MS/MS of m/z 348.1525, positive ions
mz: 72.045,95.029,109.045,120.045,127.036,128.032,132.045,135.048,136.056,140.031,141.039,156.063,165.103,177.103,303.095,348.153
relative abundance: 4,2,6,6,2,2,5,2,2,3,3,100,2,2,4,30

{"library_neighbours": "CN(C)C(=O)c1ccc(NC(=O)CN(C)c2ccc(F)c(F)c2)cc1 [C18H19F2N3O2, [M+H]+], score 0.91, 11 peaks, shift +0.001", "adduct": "[M+H]+", "formula": "C18H19F2N3O2", "fragments": "156.063 C8H8F2N+; 132.045 C8H6NO+; 120.045 C7H6NO+; 109.045 C7H6F+; 72.045 C3H6NO+", "diagnostic_ions": "109.045 = fluorobenzyl", "smiles": "CN(C)C(=O)c1ccc(NC(=O)CN(C)c2c(F)cccc2F)cc1", "instrument": "Bruker timsTOF Pro 2", "collision_energy": "20/40/60 eV combined", "ccs": "187.1"}
